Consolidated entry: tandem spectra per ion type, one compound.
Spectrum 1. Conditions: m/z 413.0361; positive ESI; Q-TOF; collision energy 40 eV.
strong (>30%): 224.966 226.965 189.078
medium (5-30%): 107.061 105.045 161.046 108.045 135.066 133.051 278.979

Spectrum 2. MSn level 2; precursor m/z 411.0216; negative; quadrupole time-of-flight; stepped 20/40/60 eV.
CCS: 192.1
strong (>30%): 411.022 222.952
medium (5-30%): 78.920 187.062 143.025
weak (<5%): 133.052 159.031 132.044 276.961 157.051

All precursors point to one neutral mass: 412.0288 from 413.0361 as [M+H]+; 412.0289 from 411.0216 as [M-H]-.
1. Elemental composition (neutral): C17H13BrN6O2
2. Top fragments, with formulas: from the [M+H]+ precursor, 224.966 C8H6BrN2O+; 189.078 C9H9N4O+; 161.046 C7H5N4O+; 135.066 C6H7N4+; 133.051 C6H5N4+
3. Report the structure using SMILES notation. O=C(CCn1cnc2ccc(Br)cc2c1=O)Nc1ccc2[nH]nnc2c1
4. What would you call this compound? N-(1H-1,2,3-benzotriazol-5-yl)-3-(6-bromo-4-oxo-3,4-dihydroquinazolin-3-yl)propanamide
